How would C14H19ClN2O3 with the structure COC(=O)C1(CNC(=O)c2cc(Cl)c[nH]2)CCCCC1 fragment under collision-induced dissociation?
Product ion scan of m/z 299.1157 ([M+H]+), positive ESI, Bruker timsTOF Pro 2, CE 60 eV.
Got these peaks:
```
	127.9900;100 [C5H3ClNO+]
	112.1128;16 [C7H14N+]
	102.0113;6 [C4H5ClN+]
	99.9953;39 [C4H3ClN+]
	95.0859;64 [C7H11+]
	93.0703;4 [C7H9+]
	91.0539;3 [C7H7+]
	83.0853;3 [C6H11+]
	72.9844;5
	67.0541;3 [C5H7+]
```
